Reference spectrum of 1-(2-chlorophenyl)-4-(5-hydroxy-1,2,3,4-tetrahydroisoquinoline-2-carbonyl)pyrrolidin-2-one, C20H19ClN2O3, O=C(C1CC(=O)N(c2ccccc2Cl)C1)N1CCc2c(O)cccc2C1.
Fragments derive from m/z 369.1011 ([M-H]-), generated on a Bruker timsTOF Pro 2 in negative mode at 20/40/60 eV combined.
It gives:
> 30 %: [230.0827 [C13H12NO3-],369.1018 [C20H18ClN2O3-],98.0251 [C4H4NO2-]]
5–30 %: [212.0720 [C13H10NO2-]]
≤ 5 %: [96.0089 [C4H2NO2-],146.0613 [C9H8NO-],214.0511 [C12H8NO3-],132.0461 [C8H6NO-],110.0245 [C5H4NO2-],131.0376]
